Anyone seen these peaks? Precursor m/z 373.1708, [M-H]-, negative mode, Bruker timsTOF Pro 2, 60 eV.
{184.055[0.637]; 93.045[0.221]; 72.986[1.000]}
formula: C19H26N4O2S
fragments: 184.055 C7H10N3OS-
rdbe: 9
smiles: CC(C)Cc1ccccc1CNC(=O)Nc1nnc(C2CCOCC2)s1
